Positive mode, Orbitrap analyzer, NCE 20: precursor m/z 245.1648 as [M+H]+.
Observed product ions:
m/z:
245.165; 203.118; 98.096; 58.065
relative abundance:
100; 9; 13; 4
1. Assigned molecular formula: C15H20N2O
2. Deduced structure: C=CCCN1CC2CC(C1)c1cccc(=O)n1C2
3. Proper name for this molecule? Rhombifoline
